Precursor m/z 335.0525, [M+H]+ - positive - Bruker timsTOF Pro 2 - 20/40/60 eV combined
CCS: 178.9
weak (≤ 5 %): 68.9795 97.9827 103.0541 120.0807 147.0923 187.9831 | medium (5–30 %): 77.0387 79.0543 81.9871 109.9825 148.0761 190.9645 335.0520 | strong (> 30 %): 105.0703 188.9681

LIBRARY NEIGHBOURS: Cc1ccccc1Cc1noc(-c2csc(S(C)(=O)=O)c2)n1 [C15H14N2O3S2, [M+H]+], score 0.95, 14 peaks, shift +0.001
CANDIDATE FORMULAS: C15H14N2O3S2 (+1.9 ppm), C23H7FO2 (+6.6 ppm), C15H17ClF2S2 (+7.2 ppm), C17H10ClF3N2 (-9.7 ppm); 113 CHNOPSFCl formulas within 10 ppm
FORMULA: C15H14N2O3S2
FRAGMENTS: 105.0703 C8H9+; 103.0541 C8H7+; 81.9871 C4H2S+; 79.0543 C6H7+; 77.0387 C6H5+
DIAGNOSTIC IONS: 77.0387 = phenyl
SMILES: Cc1cccc(Cc2noc(-c3csc(S(C)(=O)=O)c3)n2)c1
